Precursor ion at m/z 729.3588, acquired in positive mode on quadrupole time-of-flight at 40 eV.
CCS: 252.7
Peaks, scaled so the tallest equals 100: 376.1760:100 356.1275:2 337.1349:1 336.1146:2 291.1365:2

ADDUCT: [2M+Na]+
FORMULA: C19H23N5O2
GROUPS: amide, methoxy, benzene ring, indole, pyrrolidine
SMILES: c1ccc2c(c1)c(CCC(=O)N1CC(OC)C(c3c[nH]nn3)C1)cn2C
